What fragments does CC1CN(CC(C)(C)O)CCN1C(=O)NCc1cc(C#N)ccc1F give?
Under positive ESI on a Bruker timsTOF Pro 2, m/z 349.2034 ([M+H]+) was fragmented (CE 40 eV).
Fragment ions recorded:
- large (>30%): 173.1655 [C9H21N2O+],155.1553 [C9H19N2+]
- medium (5-30%): 140.1317 [C8H16N2+],126.1282 [C8H16N+],112.1128 [C7H14N+],99.0922 [C5H11N2+],98.0970 [C6H12N+],98.0843 [C5H10N2+],97.0766 [C5H9N2+]
- small (<5%): 181.1343,134.0408 [C8H5FN+],86.0970 [C5H12N+],84.0814 [C5H10N+]
Collision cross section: 177.5
